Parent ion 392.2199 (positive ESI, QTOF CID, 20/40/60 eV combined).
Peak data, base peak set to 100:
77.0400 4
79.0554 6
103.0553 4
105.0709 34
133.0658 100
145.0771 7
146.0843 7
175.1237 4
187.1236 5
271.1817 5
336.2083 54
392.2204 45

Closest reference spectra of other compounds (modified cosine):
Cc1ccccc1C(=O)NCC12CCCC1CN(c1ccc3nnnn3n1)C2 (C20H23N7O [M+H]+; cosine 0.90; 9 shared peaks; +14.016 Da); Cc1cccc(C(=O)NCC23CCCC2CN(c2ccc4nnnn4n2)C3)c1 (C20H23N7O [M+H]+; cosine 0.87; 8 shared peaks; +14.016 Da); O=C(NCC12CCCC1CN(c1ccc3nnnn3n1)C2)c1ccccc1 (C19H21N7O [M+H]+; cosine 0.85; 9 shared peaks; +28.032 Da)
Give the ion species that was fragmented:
[M+H]+
Possible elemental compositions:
C21H25N7O (+1.4 ppm), C11H31F2N9S2 (+3.7 ppm), C15H30ClN7O3 (+7.0 ppm); 57 CHNOPSFCl formulas within 10 ppm
Formula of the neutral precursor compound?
C21H25N7O
Annotate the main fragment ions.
271.1817 C17H23N2O+, 146.0843 C9H10N2+, 145.0771 C9H9N2+, 133.0658 C9H9O+, 105.0709 C8H9+, 103.0553 C8H7+, 79.0554 C6H7+, 77.0400 C6H5+
Enter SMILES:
Cc1ccc(C(=O)NCC23CCCC2CN(c2ccc4nnnn4n2)C3)c(C)c1
